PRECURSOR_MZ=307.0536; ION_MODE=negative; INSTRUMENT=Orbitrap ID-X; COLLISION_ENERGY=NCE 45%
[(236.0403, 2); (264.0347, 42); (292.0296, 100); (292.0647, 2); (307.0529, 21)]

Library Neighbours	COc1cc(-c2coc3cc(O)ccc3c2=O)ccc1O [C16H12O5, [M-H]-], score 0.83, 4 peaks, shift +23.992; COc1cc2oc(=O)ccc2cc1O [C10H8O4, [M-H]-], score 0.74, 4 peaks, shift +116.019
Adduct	[M-H]-
Neutral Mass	308.0619
Formula	C17H12N2O2S
Smiles	COc1cccc(-c2cc(-c3cccs3)c(C#N)c(=O)[nH]2)c1
